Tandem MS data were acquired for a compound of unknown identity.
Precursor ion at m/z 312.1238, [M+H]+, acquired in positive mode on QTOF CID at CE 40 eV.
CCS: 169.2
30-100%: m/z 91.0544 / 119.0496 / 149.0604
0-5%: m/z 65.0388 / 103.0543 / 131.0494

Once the [M+H]+ adduct is accounted for, M = 312.1238 - 1.0073 = 311.1165 Da.
Within 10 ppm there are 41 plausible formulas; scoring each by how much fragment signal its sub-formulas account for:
C11H17N7O2S +0.3 ppm, 100%
C15H18FNO5 -1.2 ppm, 100%
C18H17NO4 +2.5 ppm, 100%
Equal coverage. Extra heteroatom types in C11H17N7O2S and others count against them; C18H17NO4 stands (+2.5 ppm, RDBE 11).
Fragments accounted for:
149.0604 C9H9O2+, loss of C9H9NO2
119.0496 C8H7O+, loss of C10H11NO3
91.0544 C7H7+, loss of C11H11NO4; benzyl/tropylium
Substructure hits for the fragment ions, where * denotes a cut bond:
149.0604 *CCc1ccc2c(c1)OCO2
119.0496 *C1Cc2ccccc2O1
91.0544 *Cc1ccccc1*
The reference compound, C(=O)(NCCc1ccc2c(c1)OCO2)C1Cc2ccccc2O1, has the formula C18H17NO4.
